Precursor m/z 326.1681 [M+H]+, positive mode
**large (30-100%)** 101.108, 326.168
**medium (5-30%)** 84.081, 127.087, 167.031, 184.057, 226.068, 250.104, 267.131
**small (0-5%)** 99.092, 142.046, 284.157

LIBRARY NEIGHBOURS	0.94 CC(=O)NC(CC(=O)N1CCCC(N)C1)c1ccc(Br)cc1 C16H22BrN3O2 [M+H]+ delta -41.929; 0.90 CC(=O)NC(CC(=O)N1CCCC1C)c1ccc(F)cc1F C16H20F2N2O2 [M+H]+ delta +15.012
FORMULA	C16H21F2N3O2
GROUPS	amide, primary amine, benzene ring, piperidine, aryl fluoride
NAME	N-[3-(3-aminopiperidin-1-yl)-1-(2,4-difluorophenyl)-3-oxopropyl]acetamide
SMILES	CC(=O)NC(CC(=O)N1CCCC(N)C1)c1ccc(F)cc1F
INSTRUMENT	Bruker timsTOF Pro 2
COLLISION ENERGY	20 eV
CCS	174.5
